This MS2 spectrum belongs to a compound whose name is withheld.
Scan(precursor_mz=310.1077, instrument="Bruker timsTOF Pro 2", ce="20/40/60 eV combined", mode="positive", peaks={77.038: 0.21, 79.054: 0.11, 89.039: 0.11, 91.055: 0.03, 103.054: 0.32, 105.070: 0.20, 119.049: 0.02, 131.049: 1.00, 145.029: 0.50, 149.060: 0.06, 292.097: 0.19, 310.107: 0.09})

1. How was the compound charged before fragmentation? [M+H]+
2. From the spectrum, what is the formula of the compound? C18H15NO4
3. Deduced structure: O=C(O)c1ccc(CCNC(=O)c2coc3ccccc23)cc1
